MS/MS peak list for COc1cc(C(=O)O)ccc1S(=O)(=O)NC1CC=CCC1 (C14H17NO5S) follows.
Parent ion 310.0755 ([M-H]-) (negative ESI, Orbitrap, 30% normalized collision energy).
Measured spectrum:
strong (>30%): 266.0849 [C13H16NO3S-]
medium (5-30%): 251.0616 [C12H13NO3S-] 160.0432 [C6H10NO2S-] 283.0516 [C12H13NO5S-]
weak (<5%): 170.0969 310.0749 [C14H16NO5S-] 186.0224 [C7H8NO3S-] 139.9933 [C6H4O2S-]
